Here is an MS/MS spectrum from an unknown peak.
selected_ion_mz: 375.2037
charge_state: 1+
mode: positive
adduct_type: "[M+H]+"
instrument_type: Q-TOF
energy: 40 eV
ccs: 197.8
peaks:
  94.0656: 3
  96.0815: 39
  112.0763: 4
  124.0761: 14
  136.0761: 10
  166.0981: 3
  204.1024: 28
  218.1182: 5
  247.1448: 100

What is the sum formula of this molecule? C19H26N4O4
Groups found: amide; methoxy; tertiary amine; benzene ring; piperidine
2D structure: COc1ccccc1NC(=O)C1CCN(Cc2nc(C(C)OC)no2)CC1
